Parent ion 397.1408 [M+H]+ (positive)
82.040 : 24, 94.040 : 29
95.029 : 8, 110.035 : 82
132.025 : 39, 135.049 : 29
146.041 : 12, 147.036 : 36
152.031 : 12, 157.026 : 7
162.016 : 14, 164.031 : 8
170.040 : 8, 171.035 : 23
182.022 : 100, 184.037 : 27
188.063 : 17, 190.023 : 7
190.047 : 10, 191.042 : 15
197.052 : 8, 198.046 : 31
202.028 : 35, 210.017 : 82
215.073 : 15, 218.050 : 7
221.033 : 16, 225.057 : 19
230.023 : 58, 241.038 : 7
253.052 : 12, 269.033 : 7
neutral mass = 396.1322
formula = C17H16F4N6O
name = N-(1-tert-butyl-1H-pyrazol-4-yl)-1-(4-fluorophenyl)-5-(trifluoromethyl)-1H-1,2,3-triazole-4-carboxamide
smiles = CC(C)(C)n1cc(NC(=O)c2nnn(-c3ccc(F)cc3)c2C(F)(F)F)cn1
instrument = Bruker timsTOF Pro 2
collision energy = 60 eV
ccs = 197.2
